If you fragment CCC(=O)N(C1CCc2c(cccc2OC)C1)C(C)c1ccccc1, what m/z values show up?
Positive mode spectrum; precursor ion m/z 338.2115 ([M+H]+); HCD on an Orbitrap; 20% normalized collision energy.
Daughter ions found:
<peaks>
m/z:74.060; rel_int:17; ion:C3H8NO+
m/z:105.070; rel_int:59; ion:C8H9+
m/z:159.081; rel_int:2; ion:C11H11O+
m/z:161.096; rel_int:65; ion:C11H13O+
m/z:178.123; rel_int:27; ion:C11H16NO+
m/z:229.145; rel_int:7
m/z:234.149; rel_int:100; ion:C14H20NO2+
m/z:338.210; rel_int:5
</peaks>
